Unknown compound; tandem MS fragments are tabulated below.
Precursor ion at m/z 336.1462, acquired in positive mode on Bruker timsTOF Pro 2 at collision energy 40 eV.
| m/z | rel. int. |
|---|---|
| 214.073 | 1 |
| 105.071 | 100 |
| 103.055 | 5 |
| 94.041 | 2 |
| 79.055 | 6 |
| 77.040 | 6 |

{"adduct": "[M+H]+", "formula": "C18H17N5O2", "smiles": "Cc1ccc(Cn2cccc(NC(=O)c3nccnc3N)c2=O)cc1"}
